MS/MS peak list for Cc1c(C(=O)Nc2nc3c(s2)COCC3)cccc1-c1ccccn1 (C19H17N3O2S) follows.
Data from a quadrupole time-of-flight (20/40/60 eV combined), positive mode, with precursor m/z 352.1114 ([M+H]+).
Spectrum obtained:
[141.070, 2],
[166.066, 2],
[167.074, 41],
[168.081, 23],
[196.077, 100],
[352.112, 20]
CCS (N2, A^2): 190.5
